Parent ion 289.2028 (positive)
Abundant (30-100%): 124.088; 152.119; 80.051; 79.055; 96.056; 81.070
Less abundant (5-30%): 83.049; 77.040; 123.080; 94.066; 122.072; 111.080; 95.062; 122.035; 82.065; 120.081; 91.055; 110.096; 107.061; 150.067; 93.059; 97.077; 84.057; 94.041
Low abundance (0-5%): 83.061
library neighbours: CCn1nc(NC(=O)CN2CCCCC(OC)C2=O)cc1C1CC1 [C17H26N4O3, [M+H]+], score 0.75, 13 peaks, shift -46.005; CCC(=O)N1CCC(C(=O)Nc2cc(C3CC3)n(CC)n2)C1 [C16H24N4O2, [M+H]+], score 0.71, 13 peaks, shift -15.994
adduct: [M+H]+
formula: C16H24N4O
precursor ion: C16H25N4O+
fragments: 152.119 C8H14N3+; 124.088 C6H10N3+; 81.070 C6H9+; 80.051 C5H6N+; 79.055 C6H7+
smiles: CCn1nc(NC(=O)C2CC23CCNCC3)cc1C1CC1
instrument: Bruker timsTOF Pro 2
collision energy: 60 eV
ccs: 177.9
